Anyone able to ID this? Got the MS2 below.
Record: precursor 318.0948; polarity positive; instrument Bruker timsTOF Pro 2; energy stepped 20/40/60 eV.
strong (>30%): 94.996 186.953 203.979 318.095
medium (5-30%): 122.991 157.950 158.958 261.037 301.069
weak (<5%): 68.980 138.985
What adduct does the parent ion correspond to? [M+H]+. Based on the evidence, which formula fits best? C12H19N3O3S2. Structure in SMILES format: O=S(N)(=O)c1cc(C(=O)N2CC(C)NC(C)C2)sc1C. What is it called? 5-(3,5-dimethylpiperazine-1-carbonyl)-2-methylthiophene-3-sulfonamide.
